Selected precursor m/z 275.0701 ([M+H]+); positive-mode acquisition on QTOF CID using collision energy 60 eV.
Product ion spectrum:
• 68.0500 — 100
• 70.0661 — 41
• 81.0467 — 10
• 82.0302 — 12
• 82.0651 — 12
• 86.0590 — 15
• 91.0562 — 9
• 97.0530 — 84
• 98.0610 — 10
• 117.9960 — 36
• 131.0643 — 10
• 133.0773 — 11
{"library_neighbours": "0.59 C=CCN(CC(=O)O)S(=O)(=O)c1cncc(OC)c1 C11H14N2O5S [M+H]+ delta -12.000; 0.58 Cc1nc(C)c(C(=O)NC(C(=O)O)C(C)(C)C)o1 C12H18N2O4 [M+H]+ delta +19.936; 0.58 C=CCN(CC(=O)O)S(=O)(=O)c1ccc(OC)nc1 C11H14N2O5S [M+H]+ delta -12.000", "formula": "C10H14N2O5S", "precursor_ion": "C10H15N2O5S+", "fragments": "97.0530 C5H7NO+, 70.0661 C4H8N+, 68.0500 C4H6N+", "smiles": "Cc1noc(C)c1S(=O)(=O)N1CCC(C(=O)O)C1", "name": "1-[(3,5-dimethyl-1,2-oxazol-4-yl)sulfonyl]pyrrolidine-3-carboxylic acid"}
